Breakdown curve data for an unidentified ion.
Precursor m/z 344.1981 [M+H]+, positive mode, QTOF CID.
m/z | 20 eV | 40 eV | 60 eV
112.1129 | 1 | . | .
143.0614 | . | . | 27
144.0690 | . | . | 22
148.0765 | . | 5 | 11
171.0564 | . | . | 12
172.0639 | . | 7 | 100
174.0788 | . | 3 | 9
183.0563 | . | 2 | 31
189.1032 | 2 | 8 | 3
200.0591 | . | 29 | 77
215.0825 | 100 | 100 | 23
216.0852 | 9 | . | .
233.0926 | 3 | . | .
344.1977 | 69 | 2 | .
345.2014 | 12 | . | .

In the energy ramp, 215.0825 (C12H11N2O2+) starts as the base peak and 172.0639 (C10H8N2O+) ends as it.
formula	C19H25N3O3
smiles	COc1ccccc1-n1ncc(C(=O)NC(CO)C2CCCC2)c1C
name	N-(1-cyclopentyl-2-hydroxyethyl)-1-(2-methoxyphenyl)-5-methyl-1H-pyrazole-4-carboxamide
